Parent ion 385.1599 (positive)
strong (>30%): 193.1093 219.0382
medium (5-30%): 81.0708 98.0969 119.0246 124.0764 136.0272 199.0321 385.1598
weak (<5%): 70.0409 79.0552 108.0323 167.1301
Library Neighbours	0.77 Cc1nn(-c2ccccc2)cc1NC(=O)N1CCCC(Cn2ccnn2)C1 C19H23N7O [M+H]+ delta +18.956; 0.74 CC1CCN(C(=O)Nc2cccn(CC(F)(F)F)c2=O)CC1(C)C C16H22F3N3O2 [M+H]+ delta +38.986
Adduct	[M+H]+
Neutral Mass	384.1522
Candidate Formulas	C16H19F3N6O2 (+1.2 ppm), C17H27ClF2O5 (+2.9 ppm), C13H23ClF2N6O3 (+9.9 ppm); 111 CHNOPSFCl formulas within 10 ppm
Formula	C16H19F3N6O2
Fragments	219.0382 C8H6F3N2O2+; 98.0969 C6H12N+; 81.0708 C6H9+
Smiles	O=C(Nc1ccc(OCC(F)(F)F)nc1)N1CCC(Cn2cncn2)CC1
Instrument	Bruker timsTOF Pro 2
Collision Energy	20/40/60 eV combined
Ccs	185.6
